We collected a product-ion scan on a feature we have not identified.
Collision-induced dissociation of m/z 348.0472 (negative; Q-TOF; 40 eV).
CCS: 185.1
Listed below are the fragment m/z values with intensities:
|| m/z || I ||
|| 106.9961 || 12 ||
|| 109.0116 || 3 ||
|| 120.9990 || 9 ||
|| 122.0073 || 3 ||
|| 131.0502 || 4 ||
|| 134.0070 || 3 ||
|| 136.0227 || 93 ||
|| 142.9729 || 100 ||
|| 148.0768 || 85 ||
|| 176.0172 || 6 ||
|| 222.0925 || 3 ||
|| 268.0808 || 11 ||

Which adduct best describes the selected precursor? [M-H]-. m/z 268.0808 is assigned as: C16H14NOS-. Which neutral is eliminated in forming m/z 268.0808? CHClO2. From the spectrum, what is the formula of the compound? C17H16ClNO3S. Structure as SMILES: O=C(O)c1ccc(CCC(=O)N2CCc3sc(Cl)cc3C2)cc1.
